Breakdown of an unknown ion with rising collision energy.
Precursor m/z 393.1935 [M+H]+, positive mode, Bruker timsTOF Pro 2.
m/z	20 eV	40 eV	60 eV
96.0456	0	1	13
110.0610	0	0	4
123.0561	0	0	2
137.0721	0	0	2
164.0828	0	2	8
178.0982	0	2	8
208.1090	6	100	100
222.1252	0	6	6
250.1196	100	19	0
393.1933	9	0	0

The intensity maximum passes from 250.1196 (C12H16N3O3+) at low energy to 208.1090 (C10H14N3O2+) at high energy.
Q: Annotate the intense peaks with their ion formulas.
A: 250.1196 C12H16N3O3+, 208.1090 C10H14N3O2+
Q: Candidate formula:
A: C22H24N4O3
Q: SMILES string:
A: Cc1nc(N2CCOCC2)[nH]c(=O)c1CCC(=O)Nc1cccc2ccccc12
